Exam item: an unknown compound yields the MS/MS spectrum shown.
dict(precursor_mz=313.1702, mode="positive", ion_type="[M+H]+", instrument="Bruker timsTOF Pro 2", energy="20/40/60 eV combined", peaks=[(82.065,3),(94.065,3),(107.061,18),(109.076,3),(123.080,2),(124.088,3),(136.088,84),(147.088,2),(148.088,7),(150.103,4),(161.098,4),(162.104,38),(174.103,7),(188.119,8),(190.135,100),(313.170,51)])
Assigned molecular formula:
C14H24N4O2S
Identify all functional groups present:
aniline nitrogen; sulfonamide; piperidine; pyrimidine
SMILES:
N1(c2nc(C)cc(C)n2)CCC(N(C)S(=O)(=O)CC)CC1
